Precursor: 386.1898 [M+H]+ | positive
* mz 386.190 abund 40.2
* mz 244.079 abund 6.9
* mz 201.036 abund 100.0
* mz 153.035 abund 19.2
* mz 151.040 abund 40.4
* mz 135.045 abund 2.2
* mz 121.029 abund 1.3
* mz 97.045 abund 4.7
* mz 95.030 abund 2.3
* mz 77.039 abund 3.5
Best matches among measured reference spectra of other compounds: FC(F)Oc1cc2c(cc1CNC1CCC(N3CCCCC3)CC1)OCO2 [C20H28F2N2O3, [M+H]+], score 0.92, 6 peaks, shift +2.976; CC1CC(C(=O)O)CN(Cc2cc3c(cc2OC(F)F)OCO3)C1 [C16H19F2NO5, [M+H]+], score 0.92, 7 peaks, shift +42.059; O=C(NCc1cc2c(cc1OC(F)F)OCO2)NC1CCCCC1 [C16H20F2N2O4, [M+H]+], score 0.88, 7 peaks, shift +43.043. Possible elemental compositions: C21H24F5N (-1.0 ppm), C18H25F2N3O4 (+3.1 ppm), C22H28NO3P (+4.8 ppm); 72 CHNOPSFCl formulas within 10 ppm. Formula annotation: C18H25F2N3O4. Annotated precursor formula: C18H26F2N3O4+. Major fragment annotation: 244.079 C11H12F2NO3+, 201.036 C9H7F2O3+, 153.035 C8H6FO2+, 77.039 C6H5+. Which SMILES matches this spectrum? CN1CCN(C(=O)CCN(C)Cc2cc3c(cc2OC(F)F)OCO3)CC1. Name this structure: 3-({[6-(difluoromethoxy)-1,3-dioxaindan-5-yl]methyl}(methyl)amino)-1-(4-methylpiperazin-1-yl)propan-1-one. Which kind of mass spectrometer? Bruker timsTOF Pro 2. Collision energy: stepped 20/40/60 eV. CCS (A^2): 187.6.
